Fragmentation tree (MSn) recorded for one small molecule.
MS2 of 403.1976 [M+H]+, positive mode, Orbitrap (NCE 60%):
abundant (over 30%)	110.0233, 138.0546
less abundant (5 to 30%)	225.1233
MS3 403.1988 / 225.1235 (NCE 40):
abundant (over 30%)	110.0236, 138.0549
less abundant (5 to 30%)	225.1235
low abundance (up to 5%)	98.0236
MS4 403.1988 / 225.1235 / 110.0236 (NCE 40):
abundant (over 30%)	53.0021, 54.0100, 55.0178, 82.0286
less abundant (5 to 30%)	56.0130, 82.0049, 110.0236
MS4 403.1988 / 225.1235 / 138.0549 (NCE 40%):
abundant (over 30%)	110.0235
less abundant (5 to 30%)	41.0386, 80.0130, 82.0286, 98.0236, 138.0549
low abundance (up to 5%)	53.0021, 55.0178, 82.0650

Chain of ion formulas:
C20H27N4O5+, minus C9H10N2O2 gives C11H17N2O3+, minus C6H13NO gives C5H4NO2+
C20H27N4O5+, minus C9H10N2O2 gives C11H17N2O3+, minus C4H9NO gives C7H8NO2+
Question: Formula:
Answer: C20H26N4O5
Question: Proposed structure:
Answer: Cc1cc(N2CC34C=CC(O3)C(C(=O)NCCCN3CCOCC3)C4C2=O)no1
